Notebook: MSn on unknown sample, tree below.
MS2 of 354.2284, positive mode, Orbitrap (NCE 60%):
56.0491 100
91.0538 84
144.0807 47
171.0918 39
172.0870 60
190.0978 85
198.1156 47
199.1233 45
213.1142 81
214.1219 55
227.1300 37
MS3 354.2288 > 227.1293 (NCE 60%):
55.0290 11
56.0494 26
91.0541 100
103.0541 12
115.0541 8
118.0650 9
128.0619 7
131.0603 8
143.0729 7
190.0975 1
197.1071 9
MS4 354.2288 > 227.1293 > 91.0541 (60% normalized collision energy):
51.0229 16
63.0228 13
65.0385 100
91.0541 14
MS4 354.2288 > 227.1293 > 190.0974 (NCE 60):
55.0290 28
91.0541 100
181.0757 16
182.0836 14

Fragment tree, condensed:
C20H28N5O+ -(C7H13NO)-> C13H15N4+ -(C6H8N4)-> C7H7+
Adduct: [M+H]+
Formula: C20H27N5O
Smiles: CC1CCCCN1C(=O)CN1CCn2c(Cc3ccccc3)nnc2C1
